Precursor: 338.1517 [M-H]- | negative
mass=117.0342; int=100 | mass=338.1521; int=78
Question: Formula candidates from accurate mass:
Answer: C19H21N3O3 (+2.0 ppm), C14H22ClN7O (+4.5 ppm), C14H27F2N3S2 (-7.3 ppm), C9H25N9OS2 (-9.9 ppm); 45 CHNOPSFCl formulas within 10 ppm
Question: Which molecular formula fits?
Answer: C19H21N3O3
Question: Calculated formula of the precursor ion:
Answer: C19H20N3O3-
Question: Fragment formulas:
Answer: 117.0342 C8H5O-
Question: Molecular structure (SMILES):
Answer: Cn1nccc1C1OCCCC1CNC(=O)c1coc2ccccc12
Question: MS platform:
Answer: Bruker timsTOF Pro 2
Question: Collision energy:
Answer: stepped 20/40/60 eV
Question: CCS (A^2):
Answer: 182.9
